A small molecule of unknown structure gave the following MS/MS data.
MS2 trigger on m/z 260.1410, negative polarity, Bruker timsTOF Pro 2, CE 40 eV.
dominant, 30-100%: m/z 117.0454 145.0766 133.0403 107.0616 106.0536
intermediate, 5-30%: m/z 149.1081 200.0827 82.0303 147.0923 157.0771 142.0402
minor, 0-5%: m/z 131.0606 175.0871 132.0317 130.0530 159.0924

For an [M-H]- ion, the uncharged species has mass 260.1410 + 1.0073 = 261.1483 Da.
8 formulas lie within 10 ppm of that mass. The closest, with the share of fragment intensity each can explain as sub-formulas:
C7H19N9S -0.5 ppm, 22%
C14H19N3O2 +2.1 ppm, 100%
C11H20FN3O3 -2.3 ppm, 28%
C9H20ClN7 +5.4 ppm, 40%
C7H16FN9O +8.0 ppm, 62%
C14H19N3O2 is favoured by the fragmentation data (+2.1 ppm; RDBE 7).
Reading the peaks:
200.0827 C11H10N3O-, loss of C3H8O
149.1081 C9H13N2-, loss of C5H5NO2
147.0923 C9H11N2-, loss of C5H7NO2
145.0766 C9H9N2-, loss of C5H9NO2
133.0403 C7H5N2O-, loss of C7H13NO
117.0454 C7H5N2-, loss of C7H13NO2
107.0616 C6H7N2-, loss of C8H11NO2
106.0536 C6H6N2-, loss of C8H12NO2
82.0303 C4H4NO-, loss of C10H14N2O
These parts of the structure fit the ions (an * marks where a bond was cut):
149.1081 *Nc1ccccc1NCCC
147.0923 *Nc1ccccc1NCCC
133.0403 *Nc1ccccc1NC(*)=O
117.0454 *CNc1ccccc1N*
Output: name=5-oxo-N-[2-(propylamino)phenyl]pyrrolidine-2-carboxamide; formula=C14H19N3O2; smiles=O=C(Nc1ccccc1NCCC)C1CCC(=O)N1
Because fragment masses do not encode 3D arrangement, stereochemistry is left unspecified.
